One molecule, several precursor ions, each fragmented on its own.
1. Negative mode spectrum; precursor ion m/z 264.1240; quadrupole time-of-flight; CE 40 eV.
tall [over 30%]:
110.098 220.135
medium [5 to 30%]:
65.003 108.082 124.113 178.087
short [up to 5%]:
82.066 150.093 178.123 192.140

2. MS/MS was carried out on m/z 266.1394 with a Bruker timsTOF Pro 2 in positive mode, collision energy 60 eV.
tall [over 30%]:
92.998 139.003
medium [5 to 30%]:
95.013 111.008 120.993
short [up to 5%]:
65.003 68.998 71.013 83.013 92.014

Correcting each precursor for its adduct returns 265.1313 from 264.1240 as [M-H]-; 265.1321 from 266.1394 as [M+H]+.
Formula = C14H19NO4
Fragments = from the [M-H]- precursor, 220.135 C13H18NO2-; 178.087 C10H12NO2-; 124.113 C8H14N-; 110.098 C7H12N-; 65.003 C4HO-
Smiles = CC1CC1CN(C(=O)c1cc(C(=O)O)co1)C(C)C
